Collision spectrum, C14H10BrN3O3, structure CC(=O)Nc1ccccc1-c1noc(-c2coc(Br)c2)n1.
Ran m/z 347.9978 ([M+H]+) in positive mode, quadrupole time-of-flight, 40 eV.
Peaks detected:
90.034,"15" [C6H4N+]
91.043,"6" [C6H5N+]
104.050,"4" [C7H6N+]
116.935,"9" [C3H2Br+]
117.045,"11" [C7H5N2+]
118.053,"100" [C7H6N2+]
131.061,"43"
144.929,"8" [C4H2BrO+]
158.072,"75" [C9H8N3+]
161.071,"3"
172.924,"64"
196.088,"3"
CCS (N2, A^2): 171.5
